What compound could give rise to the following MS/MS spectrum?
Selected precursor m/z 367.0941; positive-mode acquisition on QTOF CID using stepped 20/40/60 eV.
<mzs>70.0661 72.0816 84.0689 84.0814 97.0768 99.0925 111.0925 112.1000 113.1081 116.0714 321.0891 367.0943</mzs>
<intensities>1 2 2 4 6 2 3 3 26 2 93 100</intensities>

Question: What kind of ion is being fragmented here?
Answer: [M+H]+
Question: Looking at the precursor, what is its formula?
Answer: C14H18F3N2O4S+
Question: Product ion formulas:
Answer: 321.0891 C13H16F3N2O2S+, 113.1081 C6H13N2+, 97.0768 C5H9N2+, 84.0814 C5H10N+
Question: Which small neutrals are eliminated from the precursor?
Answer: CH2O2 (formic acid (or H2O + CO)) to 321.0891
Question: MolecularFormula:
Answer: C14H17F3N2O4S
Question: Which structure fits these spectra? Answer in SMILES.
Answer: c1(S(=O)(=O)N2CCN(C(C)C(=O)O)CC2)ccc(C(F)(F)F)cc1
